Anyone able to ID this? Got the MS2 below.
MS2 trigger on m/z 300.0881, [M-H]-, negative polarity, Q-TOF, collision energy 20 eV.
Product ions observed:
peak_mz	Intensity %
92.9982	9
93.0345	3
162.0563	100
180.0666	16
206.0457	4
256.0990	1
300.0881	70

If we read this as [M-H]-, the neutral should be 300.0881 + 1.0073 = 301.0954 Da.
38 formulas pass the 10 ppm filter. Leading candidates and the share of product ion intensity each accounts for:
C9H15N7O3S -1.1 ppm, 100%
C16H15NO5 +1.2 ppm, 100%
C13H16FNO6 -2.6 ppm, 100%
C11H16ClN5O3 +4.0 ppm, 100%
C10H16N5O4P +4.6 ppm, 100%
Tied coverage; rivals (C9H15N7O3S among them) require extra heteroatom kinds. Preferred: C16H15NO5, +1.2 ppm, RDBE 10.
Given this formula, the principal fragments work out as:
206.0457 C10H8NO4-, loss of C6H6O
180.0666 C9H10NO3-, loss of C7H4O2
162.0563 C9H8NO2-, loss of C7H6O3
93.0345 C6H5O-, loss of C10H9NO4
92.9982 C5HO2-, loss of C11H13NO3
These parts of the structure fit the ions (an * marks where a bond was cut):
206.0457 *c1ccc(C(=O)N2CCCC2C(=O)O)o1
180.0666 *Oc1ccc(C(=O)N2CCCC2*)o1
162.0563 *c1ccc(C(=O)N2CCCC2*)o1
93.0345 *Oc1ccccc1
We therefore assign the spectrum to O=C(O)C1CCCN1C(=O)c1ccc(Oc2ccccc2)o1, a compound of formula C16H15NO5.
Isomeric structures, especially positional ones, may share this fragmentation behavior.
